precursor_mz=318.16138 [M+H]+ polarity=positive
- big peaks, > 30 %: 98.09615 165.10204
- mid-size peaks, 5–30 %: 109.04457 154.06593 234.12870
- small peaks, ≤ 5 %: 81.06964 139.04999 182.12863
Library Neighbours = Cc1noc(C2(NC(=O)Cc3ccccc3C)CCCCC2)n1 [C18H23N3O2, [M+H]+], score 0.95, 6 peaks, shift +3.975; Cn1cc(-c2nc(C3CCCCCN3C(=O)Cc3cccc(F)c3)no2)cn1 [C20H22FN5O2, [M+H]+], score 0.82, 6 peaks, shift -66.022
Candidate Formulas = C17H20FN3O2 (+0.5 ppm), C18H24NO2P (-1.1 ppm), C20H19N3O (+4.1 ppm), C15H25FNO3P (-4.7 ppm); 15 CHNOPSFCl formulas within 5 ppm
Formula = C17H20FN3O2
Fragments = 165.10204 C9H13N2O+; 109.04457 C7H6F+; 98.09615 C6H12N+
Name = 2-(4-fluorophenyl)-N-[1-(3-methyl-1,2,4-oxadiazol-5-yl)cyclohexyl]acetamide
Smiles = Cc1noc(C2(NC(=O)Cc3ccc(F)cc3)CCCCC2)n1
Instrument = Orbitrap ID-X
Collision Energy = NCE 30%
